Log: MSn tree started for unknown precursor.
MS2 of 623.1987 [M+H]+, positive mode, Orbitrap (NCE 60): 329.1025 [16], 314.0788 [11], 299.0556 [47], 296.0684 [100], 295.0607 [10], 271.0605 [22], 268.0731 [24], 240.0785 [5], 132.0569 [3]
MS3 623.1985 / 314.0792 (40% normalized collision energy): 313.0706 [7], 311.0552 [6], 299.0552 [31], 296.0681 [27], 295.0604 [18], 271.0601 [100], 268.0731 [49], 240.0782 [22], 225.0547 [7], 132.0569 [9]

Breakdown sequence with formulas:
C29H35O15+, minus C12H21O9 gives C17H14O6+
Q: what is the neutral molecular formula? C29H34O15. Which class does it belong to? Isoflavonoid O-glycosides. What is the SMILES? COc1ccc(-c2coc3c(OC)c(OC)cc(OC4OC(CO)C(O)C(O)C4OC4OCC(O)C(O)C4O)c3c2=O)cc1.
